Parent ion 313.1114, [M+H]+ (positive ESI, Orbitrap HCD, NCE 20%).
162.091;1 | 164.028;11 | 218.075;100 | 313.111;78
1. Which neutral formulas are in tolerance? C15H18ClFN2O2 (+0.1 ppm), C16H16N4OS (-1.1 ppm), C10H15F3N4O4 (-1.3 ppm), C11H19F2N2O4P (-3.0 ppm), C7H16F4N4O5 (-5.0 ppm); 25 CHNOPSFCl formulas within 5 ppm
2. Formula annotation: C16H16N4OS
3. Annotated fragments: 218.075 C11H12N3S+; 164.028 C7H6N3S+
4. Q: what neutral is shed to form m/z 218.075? C5H5NO
5. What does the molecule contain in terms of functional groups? pyridine, pyrrolidine, thiophene, pyrimidine
6. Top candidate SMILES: c1cccnc1OCC1CCN(c2ncnc3sccc23)C1
